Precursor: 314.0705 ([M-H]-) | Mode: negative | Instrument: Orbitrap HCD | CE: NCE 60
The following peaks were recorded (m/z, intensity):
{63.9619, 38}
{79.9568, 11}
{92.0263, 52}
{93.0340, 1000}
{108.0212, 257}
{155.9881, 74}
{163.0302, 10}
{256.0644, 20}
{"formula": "C13H17NO6S", "smiles": "CC1(NS(=O)(=O)c2ccc(OCC(=O)O)cc2)CCOC1"}
